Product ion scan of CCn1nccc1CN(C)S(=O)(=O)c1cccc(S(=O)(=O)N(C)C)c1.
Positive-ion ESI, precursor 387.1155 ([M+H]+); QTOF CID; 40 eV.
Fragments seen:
- s, > 30 %: 184.044
- m, 5–30 %: 81.046,95.061,109.077,110.077,136.076,248.005,291.047
Collision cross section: 176.3
